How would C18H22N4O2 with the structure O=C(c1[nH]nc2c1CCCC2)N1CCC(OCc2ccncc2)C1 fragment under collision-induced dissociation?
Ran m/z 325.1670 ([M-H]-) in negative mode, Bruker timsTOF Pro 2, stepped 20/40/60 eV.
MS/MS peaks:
325.167;24 C18H21N4O2-
216.114;100 C12H14N3O-
121.077;5 C7H9N2-
108.047;20 C6H6NO-
78.035;25 C5H4N-
CCS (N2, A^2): 182.1
